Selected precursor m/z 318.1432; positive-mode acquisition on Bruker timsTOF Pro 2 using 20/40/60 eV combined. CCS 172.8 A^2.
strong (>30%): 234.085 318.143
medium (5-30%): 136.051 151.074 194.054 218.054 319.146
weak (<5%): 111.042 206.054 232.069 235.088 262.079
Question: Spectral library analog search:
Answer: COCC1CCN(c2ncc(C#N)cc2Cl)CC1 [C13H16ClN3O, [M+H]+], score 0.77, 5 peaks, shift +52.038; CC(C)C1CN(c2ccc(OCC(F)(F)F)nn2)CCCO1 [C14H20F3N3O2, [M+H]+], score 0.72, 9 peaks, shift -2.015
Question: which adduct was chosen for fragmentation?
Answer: [M+H]+
Question: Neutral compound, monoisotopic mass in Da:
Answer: 317.1351
Question: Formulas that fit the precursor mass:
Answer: C10H24ClN3O6 (+1.8 ppm), C14H18F3N3O2 (+2.6 ppm), C14H21F2N3OS (-4.5 ppm), C17H15N7 (-9.4 ppm), C12H26F2NO2PS (-9.7 ppm); 38 CHNOPSFCl formulas within 10 ppm
Question: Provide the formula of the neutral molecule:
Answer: C14H18F3N3O2
Question: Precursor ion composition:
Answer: C14H19F3N3O2+
Question: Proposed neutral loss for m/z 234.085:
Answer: C5H8O
Question: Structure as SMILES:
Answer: CC1CN(c2ccc(OCC(F)(F)F)nn2)CC(C2CC2)O1
